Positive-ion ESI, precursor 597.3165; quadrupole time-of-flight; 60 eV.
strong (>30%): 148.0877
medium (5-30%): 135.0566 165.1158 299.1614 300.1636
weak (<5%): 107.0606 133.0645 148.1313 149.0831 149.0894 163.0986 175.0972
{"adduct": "[2M+H]+", "neutral_mass": "298.1542", "formula": "C15H18N6O", "smiles": "Cc1ncc(C(=O)N2CCCC2c2ccc(N)nn2)c(C)n1"}
